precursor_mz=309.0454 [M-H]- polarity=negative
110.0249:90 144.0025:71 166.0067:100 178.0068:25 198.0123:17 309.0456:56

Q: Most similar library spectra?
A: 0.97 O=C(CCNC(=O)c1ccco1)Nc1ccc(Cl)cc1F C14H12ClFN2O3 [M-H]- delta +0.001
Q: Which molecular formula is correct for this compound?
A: C14H12ClFN2O3
Q: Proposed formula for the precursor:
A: C14H11ClFN2O3-
Q: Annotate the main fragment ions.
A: 198.0123 C9H6ClFNO-; 178.0068 C9H5ClNO-; 166.0067 C8H5ClNO-; 144.0025 C6H4ClFN-; 110.0249 C5H4NO2-
Q: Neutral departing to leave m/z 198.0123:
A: C5H5NO2
Q: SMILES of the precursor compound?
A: O=C(CCNC(=O)c1ccco1)Nc1cccc(Cl)c1F
Q: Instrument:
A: Bruker timsTOF Pro 2
Q: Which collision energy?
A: 20 eV
Q: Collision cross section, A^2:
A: 166.9
